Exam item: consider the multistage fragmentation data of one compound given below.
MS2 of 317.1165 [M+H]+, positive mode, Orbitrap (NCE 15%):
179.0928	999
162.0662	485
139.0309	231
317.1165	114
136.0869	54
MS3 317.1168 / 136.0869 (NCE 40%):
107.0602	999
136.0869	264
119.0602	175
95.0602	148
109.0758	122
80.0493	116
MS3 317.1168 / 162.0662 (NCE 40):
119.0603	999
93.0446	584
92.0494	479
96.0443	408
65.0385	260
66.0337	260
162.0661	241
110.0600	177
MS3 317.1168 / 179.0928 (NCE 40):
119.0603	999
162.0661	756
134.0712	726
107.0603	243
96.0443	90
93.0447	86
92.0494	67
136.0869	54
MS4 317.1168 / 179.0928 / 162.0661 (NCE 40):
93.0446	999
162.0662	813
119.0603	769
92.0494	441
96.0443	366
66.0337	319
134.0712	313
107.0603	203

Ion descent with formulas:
C16H18ClN4O+, minus C9H8ClNO gives C7H10N3+
C16H18ClN4O+, minus C8H10ClN gives C8H8N3O+
C16H18ClN4O+, minus C8H7Cl gives C8H11N4O+, minus H3N gives C8H8N3O+
1. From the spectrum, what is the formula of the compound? C16H17ClN4O
2. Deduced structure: CC(NC(=O)N1CCc2nccnc2C1)c1cccc(Cl)c1
